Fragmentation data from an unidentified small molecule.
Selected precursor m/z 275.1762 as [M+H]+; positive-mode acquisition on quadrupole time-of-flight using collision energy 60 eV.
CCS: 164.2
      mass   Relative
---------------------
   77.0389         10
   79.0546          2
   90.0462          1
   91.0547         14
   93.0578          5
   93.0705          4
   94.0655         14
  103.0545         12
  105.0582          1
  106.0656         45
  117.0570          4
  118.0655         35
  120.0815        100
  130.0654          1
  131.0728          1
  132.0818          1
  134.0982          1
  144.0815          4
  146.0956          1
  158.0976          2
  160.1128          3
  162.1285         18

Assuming [M+H]+, what neutral mass results? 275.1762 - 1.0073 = 274.1689 Da.
Entry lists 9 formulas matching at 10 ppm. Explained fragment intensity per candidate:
C9H22N8S +0.4 ppm, 70%
C13H23FN2O3 -1.3 ppm, 10%
C16H22N2O2 +2.9 ppm, 97%
C11H23ClN6 +6.0 ppm, 9%
C9H19FN8O +8.5 ppm, 81%
The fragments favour C16H22N2O2 (+2.9 ppm; RDBE 7).
Fragment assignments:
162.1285 C11H16N+, loss of C5H7NO2
120.0815 C8H10N+, loss of C8H13NO2
118.0655 C8H8N+, loss of C8H15NO2
106.0656 C7H8N+, loss of C9H15NO2
103.0545 C8H7+, loss of C8H16N2O2
94.0655 C6H8N+, loss of C10H15NO2
91.0547 C7H7+, loss of C9H16N2O2; benzyl/tropylium
Here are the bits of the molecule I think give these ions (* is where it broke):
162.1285 *N1CCCC(C)c2ccccc21
103.0545 *c1ccccc1C(*)C
The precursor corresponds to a C16H22N2O2 species with structure C1CCC(C)c2ccccc2N1C(=O)CNC(=O)CC.
